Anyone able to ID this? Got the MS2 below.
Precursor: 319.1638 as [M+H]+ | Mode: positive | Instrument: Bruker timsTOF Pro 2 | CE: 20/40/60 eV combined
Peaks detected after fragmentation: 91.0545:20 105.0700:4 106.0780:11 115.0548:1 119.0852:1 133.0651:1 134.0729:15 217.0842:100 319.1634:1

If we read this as [M+H]+, the neutral should be 319.1638 - 1.0073 = 318.1565 Da.
Candidates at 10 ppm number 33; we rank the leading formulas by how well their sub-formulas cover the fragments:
C15H21F3N2O2 +3.2 ppm, 100%
C13H18N8O2 +3.9 ppm, 100%
C17H22N2O4 -4.5 ppm, 100%
Both C15H21F3N2O2 and C13H18N8O2 account for the product ions equally. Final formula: C15H21F3N2O2 (+3.2 ppm, RDBE 5).
Assigned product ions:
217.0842 C11H12F3O+, loss of C4H10N2O
134.0729 C9H10O+, loss of C6H12F3N2O
106.0780 C8H10+, loss of C7H12F3N2O2
105.0700 C8H9+, loss of C7H13F3N2O2
91.0545 C7H7+, loss of C8H15F3N2O2; benzyl/tropylium
Pieces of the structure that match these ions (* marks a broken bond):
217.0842 *Cc1cc(C)c(OCC(F)(F)F)c(C)c1
106.0780 *c1cc(C)c(*)c(C)c1
105.0700 *c1cc(C)c(*)c(C)c1
With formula C15H21F3N2O2, the structure that explains the spectrum is Cc1cc(CN(C)C(C)C(N)=O)cc(C)c1OCC(F)(F)F.
